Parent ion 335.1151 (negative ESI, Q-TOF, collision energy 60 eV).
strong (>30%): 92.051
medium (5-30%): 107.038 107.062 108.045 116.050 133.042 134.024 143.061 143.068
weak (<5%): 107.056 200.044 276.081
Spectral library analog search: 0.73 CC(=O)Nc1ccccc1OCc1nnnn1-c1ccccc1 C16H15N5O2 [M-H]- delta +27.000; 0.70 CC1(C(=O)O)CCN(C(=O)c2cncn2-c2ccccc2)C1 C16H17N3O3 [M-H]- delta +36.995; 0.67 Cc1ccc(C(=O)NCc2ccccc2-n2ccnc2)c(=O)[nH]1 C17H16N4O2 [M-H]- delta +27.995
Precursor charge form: [M-H]-
Candidate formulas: C18H16N4O3 (+0.4 ppm), C14H21FO8 (+1.0 ppm), C9H23F2N4O3PS (+8.1 ppm); 69 CHNOPSFCl formulas within 10 ppm
Give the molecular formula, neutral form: C18H16N4O3
Interpreted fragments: 143.061 C9H7N2-, 134.024 C7H4NO2-, 108.045 C6H6NO-, 92.051 C6H6N-
Which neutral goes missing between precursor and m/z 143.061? C9H8N2O3
Predicted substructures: amide, benzene ring, pyrazole
Known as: N-[3-(carbamoylmethoxy)phenyl]-1-phenyl-1H-pyrazole-4-carboxamide
Elucidated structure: NC(=O)COc1cccc(NC(=O)c2cnn(-c3ccccc3)c2)c1
